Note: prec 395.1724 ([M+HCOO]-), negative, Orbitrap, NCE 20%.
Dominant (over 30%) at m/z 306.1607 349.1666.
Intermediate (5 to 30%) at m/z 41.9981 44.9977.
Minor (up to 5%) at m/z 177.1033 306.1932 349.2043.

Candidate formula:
C20H22N4O2
Assign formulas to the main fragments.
349.1666 C20H21N4O2-, 306.1607 C19H20N3O-, 41.9981 CNO-
What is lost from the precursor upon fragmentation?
CH2O2 (formic acid from the adduct) to 349.1666
Fingerprint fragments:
41.9981 = cyanate
Sum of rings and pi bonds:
12
Functional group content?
amide, urea, benzene ring, indole
What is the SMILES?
CC(NC(=O)C(Cc1c[nH]c2ccccc12)NC(N)=O)c1ccccc1
